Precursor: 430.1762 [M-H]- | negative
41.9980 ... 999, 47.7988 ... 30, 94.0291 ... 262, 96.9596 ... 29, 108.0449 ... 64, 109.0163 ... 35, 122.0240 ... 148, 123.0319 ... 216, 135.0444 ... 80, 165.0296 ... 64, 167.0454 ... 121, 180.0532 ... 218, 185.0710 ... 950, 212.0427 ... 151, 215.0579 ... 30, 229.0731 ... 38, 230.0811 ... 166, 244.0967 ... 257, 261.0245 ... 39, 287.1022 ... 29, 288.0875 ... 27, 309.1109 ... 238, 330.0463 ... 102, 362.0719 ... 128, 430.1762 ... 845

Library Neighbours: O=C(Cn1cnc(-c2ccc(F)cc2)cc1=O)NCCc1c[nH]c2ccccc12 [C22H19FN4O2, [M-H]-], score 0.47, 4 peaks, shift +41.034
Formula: C25H25N3O4
Smiles: COc1cccc(COc2cn(C)c(C(=O)NCCc3c[nH]c4ccccc34)cc2=O)c1
Instrument: Orbitrap ID-X
Collision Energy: merged NCE 20/30/60
